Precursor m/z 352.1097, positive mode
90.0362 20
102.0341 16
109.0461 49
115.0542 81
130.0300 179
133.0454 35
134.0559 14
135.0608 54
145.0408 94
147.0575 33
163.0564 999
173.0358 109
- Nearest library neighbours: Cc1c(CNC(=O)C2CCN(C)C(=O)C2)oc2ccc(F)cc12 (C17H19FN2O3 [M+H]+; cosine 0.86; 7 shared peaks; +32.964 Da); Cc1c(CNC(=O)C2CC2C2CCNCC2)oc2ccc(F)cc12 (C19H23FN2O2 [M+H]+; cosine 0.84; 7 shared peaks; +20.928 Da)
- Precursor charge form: [M+H]+
- Empirical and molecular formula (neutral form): C19H14FN3O3
- functional_groups: amide; benzene ring; furan; aryl fluoride
- Best-matching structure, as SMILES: Cc1c(CNC(=O)c2n[nH]c(=O)c3ccccc23)oc2ccc(F)cc12
- Putative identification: N-[(5-fluoro-3-methyl-1-benzofuran-2-yl)methyl]-4-oxo-3,4-dihydrophthalazine-1-carboxamide
- Which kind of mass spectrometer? Bruker timsTOF Pro 2
- Collision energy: 40 eV
- CCS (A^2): 259.3
